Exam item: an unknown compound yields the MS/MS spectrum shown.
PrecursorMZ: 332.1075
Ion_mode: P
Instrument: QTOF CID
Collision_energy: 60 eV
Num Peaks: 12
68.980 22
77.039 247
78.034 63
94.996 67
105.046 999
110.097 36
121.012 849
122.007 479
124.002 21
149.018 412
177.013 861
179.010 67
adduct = [M+H]+
neutral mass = 331.0991
formula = C16H17N3O3S
smiles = O=C(O)C1C2CCCC2CN1C(=O)c1ccc(-c2cc[nH]n2)s1
